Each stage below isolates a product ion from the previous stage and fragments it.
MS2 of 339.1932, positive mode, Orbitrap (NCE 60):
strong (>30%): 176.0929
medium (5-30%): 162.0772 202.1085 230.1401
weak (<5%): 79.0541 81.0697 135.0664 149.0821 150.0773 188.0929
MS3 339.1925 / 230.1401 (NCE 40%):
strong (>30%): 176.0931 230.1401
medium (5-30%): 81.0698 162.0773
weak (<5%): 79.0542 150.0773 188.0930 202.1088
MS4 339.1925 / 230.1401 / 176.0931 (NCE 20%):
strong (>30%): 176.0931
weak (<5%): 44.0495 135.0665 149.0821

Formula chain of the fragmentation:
C18H23N6O+, minus C6H7NO gives C12H16N5+, minus C4H6 gives C8H10N5+
ADDUCT: [M+H]+
FORMULA: C18H22N6O
SMILES: Cc1cccc(OCC2CCCN(c3ncnc4c3ncn4C)C2)n1
